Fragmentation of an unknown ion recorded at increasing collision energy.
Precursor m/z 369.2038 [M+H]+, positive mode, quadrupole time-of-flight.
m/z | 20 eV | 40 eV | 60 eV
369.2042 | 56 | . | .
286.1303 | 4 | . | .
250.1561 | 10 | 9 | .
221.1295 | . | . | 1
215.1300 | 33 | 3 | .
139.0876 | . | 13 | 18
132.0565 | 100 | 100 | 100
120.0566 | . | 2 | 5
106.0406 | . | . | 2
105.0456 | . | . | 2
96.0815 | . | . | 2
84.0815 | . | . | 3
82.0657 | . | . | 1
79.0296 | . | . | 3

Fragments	250.1561 C13H20N3O2+, 215.1300 C12H15N4+, 139.0876 C7H11N2O+, 132.0565 C7H6N3+
Formula	C19H24N6O2
Smiles	c1cn2c(CN3CCCCC3c3nnc(C4CCOCC4)o3)cnc2cn1
